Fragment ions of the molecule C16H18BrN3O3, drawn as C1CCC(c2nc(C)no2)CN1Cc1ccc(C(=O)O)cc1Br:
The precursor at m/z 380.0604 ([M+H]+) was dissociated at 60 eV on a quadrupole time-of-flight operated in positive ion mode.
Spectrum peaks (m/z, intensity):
# +++ [above 30% of base peak]
184.960 [C7H6BrO+], 212.955 [C8H6BrO2+]
# ++ [5-30%]
106.042 [C5H4N3+], 78.047 [C6H6+], 134.037, 105.034 [C7H5O+]
# + [below 5%]
77.039 [C6H5+], 116.026, 90.047 [C7H6+]
